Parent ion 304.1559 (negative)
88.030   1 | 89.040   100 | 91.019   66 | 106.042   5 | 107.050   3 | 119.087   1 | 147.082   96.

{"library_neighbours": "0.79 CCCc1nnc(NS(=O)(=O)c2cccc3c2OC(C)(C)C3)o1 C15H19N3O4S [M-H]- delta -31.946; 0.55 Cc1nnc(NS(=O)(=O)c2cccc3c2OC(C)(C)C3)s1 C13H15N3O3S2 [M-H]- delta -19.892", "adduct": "[M-H]-", "neutral_mass": "305.1627", "formula": "C17H23NO4", "groups": "carboxylic acid, amide, benzene ring", "smiles": "CC(C)N(CCC(=O)O)C(=O)c1cccc2c1OC(C)(C)C2", "instrument": "Bruker timsTOF Pro 2", "collision_energy": "60 eV", "ccs": "178.5"}
